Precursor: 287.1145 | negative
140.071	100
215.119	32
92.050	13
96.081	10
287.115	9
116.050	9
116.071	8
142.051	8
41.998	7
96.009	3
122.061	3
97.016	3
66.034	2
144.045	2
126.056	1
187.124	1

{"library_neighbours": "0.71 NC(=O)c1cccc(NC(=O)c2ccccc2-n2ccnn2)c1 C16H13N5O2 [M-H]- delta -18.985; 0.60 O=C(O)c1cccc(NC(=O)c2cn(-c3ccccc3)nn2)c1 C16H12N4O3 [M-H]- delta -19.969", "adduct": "[M-H]-", "formula": "C14H16N4O3", "precursor_ion": "C14H15N4O3-", "fragments": "142.051 C6H8NO3-, 116.071 C5H10NO2-, 41.998 CNO-", "groups": "carboxylic acid, amide, benzene ring", "smiles": "CC(C)C(NC(=O)c1cn(-c2ccccc2)nn1)C(=O)O", "instrument": "Orbitrap ID-X", "collision_energy": "stepped or merged NCE 15/20/60"}
